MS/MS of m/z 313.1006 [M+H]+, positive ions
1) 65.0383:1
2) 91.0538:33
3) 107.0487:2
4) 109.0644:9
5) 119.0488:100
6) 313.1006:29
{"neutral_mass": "312.0932", "formula": "C17H16N2O2S", "groups": "amide, benzene ring, thiazole", "smiles": "CCOc1ccc2nc(NC(=O)c3ccccc3C)sc2c1", "instrument": "Orbitrap ID-X", "collision_energy": "NCE 20/30/60 merged"}
